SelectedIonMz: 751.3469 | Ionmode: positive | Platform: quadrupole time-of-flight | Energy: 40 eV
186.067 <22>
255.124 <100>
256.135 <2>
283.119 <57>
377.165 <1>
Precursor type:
[2M+H]+
Which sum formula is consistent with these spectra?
C21H21N5O2
Assigned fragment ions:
283.119 C15H15N4O2+, 255.124 C14H15N4O+, 186.067 C10H8N3O+
Which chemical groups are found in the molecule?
amide; benzene ring; pyrrolidine
What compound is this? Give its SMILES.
O=C(Nc1ccccc1)C1CCCN1C(=O)c1ccc(Cn2cncn2)cc1
